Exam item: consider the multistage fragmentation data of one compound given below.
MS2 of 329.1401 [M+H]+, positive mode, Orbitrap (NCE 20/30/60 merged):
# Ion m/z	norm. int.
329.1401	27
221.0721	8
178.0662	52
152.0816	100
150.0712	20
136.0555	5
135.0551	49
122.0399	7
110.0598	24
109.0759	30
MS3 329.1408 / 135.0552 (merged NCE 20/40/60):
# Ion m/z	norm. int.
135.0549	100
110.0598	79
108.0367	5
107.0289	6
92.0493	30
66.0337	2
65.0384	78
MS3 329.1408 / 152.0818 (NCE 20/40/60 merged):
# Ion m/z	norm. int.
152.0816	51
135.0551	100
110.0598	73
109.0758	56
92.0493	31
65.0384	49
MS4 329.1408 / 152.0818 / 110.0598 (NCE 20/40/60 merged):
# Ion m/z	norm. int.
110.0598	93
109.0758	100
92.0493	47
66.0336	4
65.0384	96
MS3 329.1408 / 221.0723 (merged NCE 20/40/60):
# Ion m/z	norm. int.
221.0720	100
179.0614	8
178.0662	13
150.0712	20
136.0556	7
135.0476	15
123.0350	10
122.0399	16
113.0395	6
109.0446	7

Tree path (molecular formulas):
C17H18FN4O2+, minus C10H11FN2O gives C7H7N2O+
C17H18FN4O2+, minus C10H8FNO gives C7H10N3O+, minus CH2N2 gives C6H8NO+
C17H18FN4O2+, minus C6H8N2 gives C11H10FN2O2+
Q: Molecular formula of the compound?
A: C17H17FN4O2
Q: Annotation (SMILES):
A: Cc1cccnc1NC(=O)NC1CC(=O)N(c2cccc(F)c2)C1
